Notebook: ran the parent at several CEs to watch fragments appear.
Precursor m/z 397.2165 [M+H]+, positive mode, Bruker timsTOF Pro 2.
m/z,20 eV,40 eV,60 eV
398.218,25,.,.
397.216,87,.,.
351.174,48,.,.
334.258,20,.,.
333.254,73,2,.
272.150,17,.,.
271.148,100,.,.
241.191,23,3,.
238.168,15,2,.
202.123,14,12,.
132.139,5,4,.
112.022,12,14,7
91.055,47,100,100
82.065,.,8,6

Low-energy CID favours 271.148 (C13H23N2O2S+), whereas high-energy CID favours 91.055 (C7H7+).
Annotated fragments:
351.174 C18H27N2O3S+; 271.148 C13H23N2O2S+; 241.191 C13H25N2O2+; 112.022 C5H6NS+; 91.055 C7H7+
What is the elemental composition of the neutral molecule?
C20H32N2O4S
Give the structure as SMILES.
CCOCC(NC(=O)C1CCN(S(=O)(=O)Cc2ccccc2)CC1)C(C)C
